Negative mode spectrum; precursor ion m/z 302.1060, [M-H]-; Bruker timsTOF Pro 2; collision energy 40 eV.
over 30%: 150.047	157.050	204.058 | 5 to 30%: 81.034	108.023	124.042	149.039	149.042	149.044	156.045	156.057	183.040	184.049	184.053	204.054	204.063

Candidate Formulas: C14H14FN5O2 (+0.4 ppm), C10H23Cl2N3O3 (+5.4 ppm), C9H20F2N3O4P (-8.8 ppm); 35 CHNOPSFCl formulas within 10 ppm
Formula: C14H14FN5O2
Smiles: NC(=O)C1CCC1C(=O)Nc1cnn(-c2ncccc2F)c1
